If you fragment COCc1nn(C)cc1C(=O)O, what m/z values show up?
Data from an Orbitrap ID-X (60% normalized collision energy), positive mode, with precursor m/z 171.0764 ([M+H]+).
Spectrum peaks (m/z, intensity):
BEGIN PEAKS
#1 42.0337:0.17
#2 45.0333:0.65 = C2H5O+
#3 52.0305:0.14
#4 55.0414:0.15
#5 68.0491:0.22
#6 95.0600:1.00 = C5H7N2+
#7 121.0393:0.11 = C6H5N2O+
#8 139.0499:0.18 = C6H7N2O2+
END PEAKS
